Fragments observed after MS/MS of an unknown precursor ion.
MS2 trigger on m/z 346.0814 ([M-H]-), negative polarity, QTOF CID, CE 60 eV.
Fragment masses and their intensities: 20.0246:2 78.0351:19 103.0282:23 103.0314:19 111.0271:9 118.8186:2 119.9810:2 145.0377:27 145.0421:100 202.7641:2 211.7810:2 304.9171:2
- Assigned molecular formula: C17H12F3N3O2
- Which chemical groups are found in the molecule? amide, benzene ring, pyridine, trifluoromethyl
- Which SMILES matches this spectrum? Cc1cc(NC(=O)c2cc(-c3cccnc3)on2)cc(C(F)(F)F)c1
